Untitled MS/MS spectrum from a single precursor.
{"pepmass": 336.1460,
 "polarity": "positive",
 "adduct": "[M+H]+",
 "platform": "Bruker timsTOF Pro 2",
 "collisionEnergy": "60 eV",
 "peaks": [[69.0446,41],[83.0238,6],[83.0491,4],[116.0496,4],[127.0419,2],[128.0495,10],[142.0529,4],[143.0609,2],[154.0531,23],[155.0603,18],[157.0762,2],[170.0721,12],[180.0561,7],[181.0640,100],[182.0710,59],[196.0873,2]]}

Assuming [M+H]+, what neutral mass results? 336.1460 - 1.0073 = 335.1387 Da.
10 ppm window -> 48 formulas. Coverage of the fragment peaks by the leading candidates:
C9H19FN9O2P +1.2 ppm, 97%
C18H17N5O2 +1.5 ppm, 100%
C15H18FN5O3 -1.9 ppm, 98%
C16H22N3O3P -3.4 ppm, 98%
C15H21N5O2S -8.6 ppm, 98%
Formula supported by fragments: C18H17N5O2, +1.5 ppm, RDBE 13.
Annotated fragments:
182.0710 C11H8N3+, loss of C7H10N2O2
180.0561 C11H6N3+, loss of C7H12N2O2
170.0721 C10H8N3+, loss of C8H10N2O2
155.0603 C10H7N2+, loss of C8H11N3O2
154.0531 C10H6N2+, loss of C8H12N3O2
128.0495 C9H6N+, loss of C9H12N4O2
69.0446 C3H5N2+, loss of C15H13N3O2
Cleaved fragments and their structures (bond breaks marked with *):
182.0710 *CNc1c(C#N)cnc2ccccc12
180.0561 *CNc1c(C#N)cnc2ccccc12
170.0721 *Nc1c(C#N)cnc2ccccc12
155.0603 *c1c(C#N)cnc2ccccc12
Pretty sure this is Cc1noc(C2OCCC2CNc2c(C#N)cnc3ccccc23)n1 - formula checks out as C18H17N5O2.
